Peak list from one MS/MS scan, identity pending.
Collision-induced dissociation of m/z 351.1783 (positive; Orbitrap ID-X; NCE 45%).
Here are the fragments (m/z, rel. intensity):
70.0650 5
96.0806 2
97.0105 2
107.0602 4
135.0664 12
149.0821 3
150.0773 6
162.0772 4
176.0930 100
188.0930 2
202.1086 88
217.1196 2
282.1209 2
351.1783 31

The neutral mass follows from [M+H]+ as 351.1783 - 1.0073 = 350.1710 Da.
Entry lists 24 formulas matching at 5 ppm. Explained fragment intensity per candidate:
C16H18N10 -1.6 ppm, 99%
C15H22N6O4 +2.2 ppm, 98%
C13H19FN10O -4.9 ppm, 98%
Result: C16H18N10 (-1.6 ppm, RDBE 13). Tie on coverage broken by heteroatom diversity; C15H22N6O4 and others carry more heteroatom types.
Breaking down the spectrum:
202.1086 C10H12N5+, loss of C6H7N5
176.0930 C8H10N5+, loss of C8H9N5
162.0772 C7H8N5+, loss of C9H11N5
150.0773 C6H8N5+, loss of C10H11N5
135.0664 C6H7N4+, loss of C10H12N6
70.0650 C4H8N+, loss of C12H11N9
The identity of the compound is Cc1nnc2ccc(N3CCN(c4ncnc5c4ncn5C)CC3)nn12, formula C16H18N10.
